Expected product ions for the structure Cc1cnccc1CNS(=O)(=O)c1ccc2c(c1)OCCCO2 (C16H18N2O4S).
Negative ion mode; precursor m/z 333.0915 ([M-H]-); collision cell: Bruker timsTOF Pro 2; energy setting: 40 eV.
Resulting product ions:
strong (>30%): 228.0340 [C9H10NO4S-]
medium (5-30%): 200.0025 [C7H6NO4S-] 198.0233 [C8H8NO3S-] 164.0716 134.0615 95.0144 79.9817 [H2NO2S-]
weak (<5%): 151.0759 [C9H11O2-] 149.0609 [C9H9O2-] 133.0659 [C9H9O-]
CCS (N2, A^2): 177.6
